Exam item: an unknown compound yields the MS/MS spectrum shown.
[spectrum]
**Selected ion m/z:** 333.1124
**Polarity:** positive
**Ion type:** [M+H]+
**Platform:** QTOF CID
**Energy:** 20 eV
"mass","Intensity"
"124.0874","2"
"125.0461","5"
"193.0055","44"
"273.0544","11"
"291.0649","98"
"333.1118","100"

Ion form [M+H]+; neutral M computed as 333.1124 - 1.0073 = 332.1051.
Taking C16H17ClN4O2 from the 81 candidates at 10 ppm (+3.4 ppm error, RDBE 10).
Fragments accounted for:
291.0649 C13H12ClN4O2+, loss of propene (C3H6)
273.0544 C13H10ClN4O+, loss of C3H8O
193.0055 C10H6ClO2+, loss of C6H12N4
125.0461 C4H5N4O+, loss of C12H13ClO
Everything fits Cc1c(C(=O)NCc2nncn2C(C)C)oc2ccc(Cl)cc12, a C16H17ClN4O2 molecule.
